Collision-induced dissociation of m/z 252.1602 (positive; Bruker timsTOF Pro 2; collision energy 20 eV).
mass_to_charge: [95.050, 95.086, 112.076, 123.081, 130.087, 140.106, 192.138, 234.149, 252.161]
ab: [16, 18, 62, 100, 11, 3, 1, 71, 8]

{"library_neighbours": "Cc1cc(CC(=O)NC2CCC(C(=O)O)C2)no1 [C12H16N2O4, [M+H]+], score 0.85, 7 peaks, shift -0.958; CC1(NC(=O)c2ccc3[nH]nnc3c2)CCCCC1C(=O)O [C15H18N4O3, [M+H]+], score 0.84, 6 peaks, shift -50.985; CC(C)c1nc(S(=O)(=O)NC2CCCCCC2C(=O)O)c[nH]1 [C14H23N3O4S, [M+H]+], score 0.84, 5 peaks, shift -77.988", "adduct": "[M+H]+", "formula": "C14H21NO3", "precursor_ion": "C14H22NO3+", "fragments": "234.149 C14H20NO2+; 123.081 C8H11O+; 112.076 C6H10NO+", "groups": "carboxylic acid; amide", "smiles": "C1C=C(CC(=O)NC2CCCC2C(=O)O)CCC1", "name": "rac-(1R,2S)-2-[2-(cyclohex-1-en-1-yl)acetamido]cyclopentane-1-carboxylic acid"}
